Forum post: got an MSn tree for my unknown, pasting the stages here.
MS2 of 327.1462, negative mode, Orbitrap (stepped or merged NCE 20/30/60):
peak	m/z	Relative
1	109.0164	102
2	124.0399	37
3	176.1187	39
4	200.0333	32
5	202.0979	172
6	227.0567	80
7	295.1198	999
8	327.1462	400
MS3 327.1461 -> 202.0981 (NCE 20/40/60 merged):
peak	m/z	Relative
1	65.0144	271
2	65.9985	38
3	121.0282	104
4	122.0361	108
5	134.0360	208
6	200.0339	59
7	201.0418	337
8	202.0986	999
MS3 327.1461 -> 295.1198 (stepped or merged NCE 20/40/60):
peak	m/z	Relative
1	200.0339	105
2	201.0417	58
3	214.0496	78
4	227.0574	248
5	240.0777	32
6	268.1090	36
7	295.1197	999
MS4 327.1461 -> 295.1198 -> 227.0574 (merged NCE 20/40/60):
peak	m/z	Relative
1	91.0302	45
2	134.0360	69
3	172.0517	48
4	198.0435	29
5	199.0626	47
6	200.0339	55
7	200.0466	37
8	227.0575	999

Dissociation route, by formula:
C17H19N4O3- -(C6H7NO2)-> C11H12N3O-
C17H19N4O3- -(CH4O)-> C16H15N4O2- -(C5H8)-> C11H7N4O2-
adduct	[M-H]-
formula	C17H20N4O3
smiles	C12CCC(C1)C(c1cc(NC(=O)c3c(OC)cc[nH]c3=O)n[nH]1)C2
